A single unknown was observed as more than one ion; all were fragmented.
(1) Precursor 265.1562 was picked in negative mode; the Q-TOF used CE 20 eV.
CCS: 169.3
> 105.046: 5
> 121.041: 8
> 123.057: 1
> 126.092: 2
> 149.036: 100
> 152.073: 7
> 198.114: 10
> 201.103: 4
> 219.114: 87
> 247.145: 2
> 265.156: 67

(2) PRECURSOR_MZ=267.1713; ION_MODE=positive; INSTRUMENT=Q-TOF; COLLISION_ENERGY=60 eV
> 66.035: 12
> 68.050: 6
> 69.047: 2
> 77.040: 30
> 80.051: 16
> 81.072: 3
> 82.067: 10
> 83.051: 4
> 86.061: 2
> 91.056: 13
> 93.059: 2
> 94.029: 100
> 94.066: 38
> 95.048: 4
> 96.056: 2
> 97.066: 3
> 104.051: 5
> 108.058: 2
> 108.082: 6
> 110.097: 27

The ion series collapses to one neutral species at 266.1635 from 265.1562 as [M-H]-; 266.1640 from 267.1713 as [M+H]+.
Formula	C14H22N2O3
Fragments	from the [M-H]- precursor, 219.114 C12H15N2O2-; 198.114 C10H16NO3-; 152.073 C8H10NO2-; 149.036 C7H5N2O2-; 121.041 C6H5N2O-
Smiles	CCOC1CC(O)(CNC(=O)c2ccc[nH]2)C1(C)C
Name	N-[(3-ethoxy-1-hydroxy-2,2-dimethylcyclobutyl)methyl]-1H-pyrrole-2-carboxamide
